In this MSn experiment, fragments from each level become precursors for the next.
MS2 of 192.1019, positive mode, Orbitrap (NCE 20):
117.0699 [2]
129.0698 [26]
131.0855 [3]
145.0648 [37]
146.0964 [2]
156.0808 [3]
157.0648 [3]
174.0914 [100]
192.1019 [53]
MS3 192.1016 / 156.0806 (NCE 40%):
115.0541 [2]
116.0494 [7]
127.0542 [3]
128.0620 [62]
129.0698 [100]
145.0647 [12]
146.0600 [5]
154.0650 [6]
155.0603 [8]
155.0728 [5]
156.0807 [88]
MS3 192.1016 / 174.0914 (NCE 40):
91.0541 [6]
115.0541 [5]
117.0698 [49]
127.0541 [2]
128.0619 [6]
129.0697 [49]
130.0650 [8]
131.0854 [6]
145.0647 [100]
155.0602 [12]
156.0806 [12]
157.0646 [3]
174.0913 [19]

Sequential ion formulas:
C11H14NO2+, minus H4O2 gives C11H10N+
C11H14NO2+, minus H2O gives C11H12NO+
Precursor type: [M+H]+
What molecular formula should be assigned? C11H13NO2
Structure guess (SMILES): c1ccccc1C1CNCC1C(=O)O
